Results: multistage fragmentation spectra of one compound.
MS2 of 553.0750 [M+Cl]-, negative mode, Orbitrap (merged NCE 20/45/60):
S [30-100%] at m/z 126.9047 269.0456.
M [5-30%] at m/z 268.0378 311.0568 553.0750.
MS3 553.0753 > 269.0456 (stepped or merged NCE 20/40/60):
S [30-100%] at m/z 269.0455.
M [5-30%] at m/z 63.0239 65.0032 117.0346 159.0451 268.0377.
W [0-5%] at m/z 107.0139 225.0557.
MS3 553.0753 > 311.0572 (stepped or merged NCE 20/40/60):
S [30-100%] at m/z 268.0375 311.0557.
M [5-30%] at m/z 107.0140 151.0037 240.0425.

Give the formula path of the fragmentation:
C24H22ClO13- -(C9H13ClO8)-> C15H9O5-
C24H22ClO13- -(C7H11ClO7)-> C17H11O6-
Write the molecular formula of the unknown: C24H22O13. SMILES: O=C(O)CC(=O)OCC1OC(Oc2cc(O)c3c(=O)cc(-c4ccc(O)cc4)oc3c2)C(O)C(O)C1O. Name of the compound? 6''-Malonylcosmosiin.
